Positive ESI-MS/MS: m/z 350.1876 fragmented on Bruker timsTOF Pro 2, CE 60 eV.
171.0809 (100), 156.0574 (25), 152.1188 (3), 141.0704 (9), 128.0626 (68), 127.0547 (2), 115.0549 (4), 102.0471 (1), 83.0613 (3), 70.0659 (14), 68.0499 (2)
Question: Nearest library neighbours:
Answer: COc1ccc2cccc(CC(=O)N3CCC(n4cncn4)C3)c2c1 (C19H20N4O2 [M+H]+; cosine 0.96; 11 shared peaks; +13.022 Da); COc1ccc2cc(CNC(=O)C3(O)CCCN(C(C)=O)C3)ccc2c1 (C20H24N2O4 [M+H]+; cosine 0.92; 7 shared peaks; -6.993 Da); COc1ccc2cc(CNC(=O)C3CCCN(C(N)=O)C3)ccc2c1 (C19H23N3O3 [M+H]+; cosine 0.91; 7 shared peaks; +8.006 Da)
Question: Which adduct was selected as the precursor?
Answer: [M+H]+
Question: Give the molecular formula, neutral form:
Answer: C21H23N3O2
Question: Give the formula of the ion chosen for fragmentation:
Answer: C21H24N3O2+
Question: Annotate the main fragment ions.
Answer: 171.0809 C12H11O+; 156.0574 C9H6N3+; 141.0704 C11H9+; 128.0626 C10H8+; 115.0549 C9H7+; 83.0613 C4H7N2+; 70.0659 C4H8N+
Question: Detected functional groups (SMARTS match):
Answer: amide, methoxy, benzene ring, pyrrolidine, pyrazole
Question: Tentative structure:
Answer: COc1ccc2cccc(CC(=O)N3CCC(n4cc(C)cn4)C3)c2c1
